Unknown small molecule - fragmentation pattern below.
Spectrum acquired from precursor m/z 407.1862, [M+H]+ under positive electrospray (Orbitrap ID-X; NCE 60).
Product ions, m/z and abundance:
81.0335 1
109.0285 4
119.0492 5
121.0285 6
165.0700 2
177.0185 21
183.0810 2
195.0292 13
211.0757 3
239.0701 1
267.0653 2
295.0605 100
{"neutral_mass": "406.1780", "precursor_ion": "C25H27O5+", "formula": "C25H26O5", "rdbe": "13", "groups": "phenol, benzene ring, prenyl", "smiles": "CC(C)=CCc1c(O)c(CC=C(C)C)c2occ(-c3ccc(O)cc3)c(=O)c2c1O", "name": "6,8-diprenylgenistein", "main_family": "Fabaceae"}
